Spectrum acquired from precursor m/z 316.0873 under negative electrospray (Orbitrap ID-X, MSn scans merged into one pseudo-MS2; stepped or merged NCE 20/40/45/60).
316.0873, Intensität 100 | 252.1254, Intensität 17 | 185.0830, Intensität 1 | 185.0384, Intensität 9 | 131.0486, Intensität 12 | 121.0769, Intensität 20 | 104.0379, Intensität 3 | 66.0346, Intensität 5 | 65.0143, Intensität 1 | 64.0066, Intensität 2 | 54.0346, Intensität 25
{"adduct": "[M-H]-", "candidate_formulas": "C14H15N5O2S (-0.2 ppm), C14H21ClNO3P (-0.6 ppm), C9H16ClN9S (+2.5 ppm); 28 CHNOPSFCl formulas within 5 ppm", "formula": "C14H15N5O2S", "smiles": "Cn1nc(C2CC2)cc1S(=O)(=O)Nc1cccc2[nH]ncc12"}
